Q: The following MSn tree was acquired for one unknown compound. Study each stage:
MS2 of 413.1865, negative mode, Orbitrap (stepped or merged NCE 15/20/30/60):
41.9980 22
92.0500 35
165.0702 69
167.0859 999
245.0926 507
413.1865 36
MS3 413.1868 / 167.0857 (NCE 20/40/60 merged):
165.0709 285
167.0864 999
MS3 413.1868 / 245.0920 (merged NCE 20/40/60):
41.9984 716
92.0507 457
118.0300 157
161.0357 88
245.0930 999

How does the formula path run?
C26H25N2O3-, minus C13H14N2O3 gives C13H11-
C26H25N2O3-, minus C13H12 gives C13H13N2O3-
Adduct	[M-H]-
Formula	C26H26N2O3
Smiles	O=C(NCC1CCCO1)c1cccc(NC(=O)C(c2ccccc2)c2ccccc2)c1
